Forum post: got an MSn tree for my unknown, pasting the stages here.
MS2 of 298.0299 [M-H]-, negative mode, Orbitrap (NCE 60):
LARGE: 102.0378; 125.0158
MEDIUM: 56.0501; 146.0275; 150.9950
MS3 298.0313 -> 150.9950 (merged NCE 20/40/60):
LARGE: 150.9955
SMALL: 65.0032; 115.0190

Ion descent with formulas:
C13H13ClNO3S- -(C5H9NO2S)-> C8H4ClO-
Formula	C13H14ClNO3S
Smiles	O=C(Cc1ccc(Cl)cc1)NC1(C(=O)O)CCSC1
